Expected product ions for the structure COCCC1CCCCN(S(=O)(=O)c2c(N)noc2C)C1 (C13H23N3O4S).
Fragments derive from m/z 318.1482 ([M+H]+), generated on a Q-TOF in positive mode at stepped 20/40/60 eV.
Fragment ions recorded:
82.0659 -> 0.34 [C5H8N+]
110.0975 -> 0.32 [C7H12N+]
124.1128 -> 0.23 [C8H14N+]
125.1204 -> 0.72 [C8H15N+]
161.0024 -> 0.52 [C4H5N2O3S+]
190.0287 -> 0.24
286.1228 -> 1.00 [C12H20N3O3S+]
318.1489 -> 0.56 [C13H24N3O4S+]
